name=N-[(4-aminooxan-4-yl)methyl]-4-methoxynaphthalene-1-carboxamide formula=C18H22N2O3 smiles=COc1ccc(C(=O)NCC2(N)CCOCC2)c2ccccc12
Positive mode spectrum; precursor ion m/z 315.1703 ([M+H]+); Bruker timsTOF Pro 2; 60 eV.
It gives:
127.055 | 100 C10H7+,
157.066 | 90 C11H9O+,
142.042 | 84 C10H6O+,
114.047 | 70 C9H6+,
185.060 | 32 C12H9O2+,
170.036 | 5 C11H6O2+,
77.039 | 4 C6H5+,
126.047 | 3 C10H6+,
88.031 | 2
